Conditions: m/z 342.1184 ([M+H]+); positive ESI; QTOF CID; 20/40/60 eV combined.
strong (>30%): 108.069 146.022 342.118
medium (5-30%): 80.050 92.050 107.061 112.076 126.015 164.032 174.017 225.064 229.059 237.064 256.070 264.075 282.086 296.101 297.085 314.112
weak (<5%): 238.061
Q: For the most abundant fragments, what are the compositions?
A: 174.017 C7H3F3NO+, 146.022 C6H3F3N+, 126.015 C6H2F2N+
Q: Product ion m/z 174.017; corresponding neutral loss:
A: C7H12N4O
Q: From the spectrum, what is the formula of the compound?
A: C14H14F3N5O2
Q: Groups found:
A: amide; methoxy; pyridine; pyrrolidine; trifluoromethyl
Q: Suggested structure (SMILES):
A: COC1CN(C(=O)c2ccc(C(F)(F)F)cn2)CC1c1c[nH]nn1
